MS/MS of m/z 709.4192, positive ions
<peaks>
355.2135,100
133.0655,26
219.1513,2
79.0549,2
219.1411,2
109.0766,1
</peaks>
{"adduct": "[2M+H]+", "formula": "C20H26N4O2", "smiles": "CCc1ccc(C(=O)N2CCN(C(=O)Cc3c(C)n[nH]c3C)CC2)cc1", "instrument": "Bruker timsTOF Pro 2", "collision_energy": "40 eV", "ccs": "258.9"}
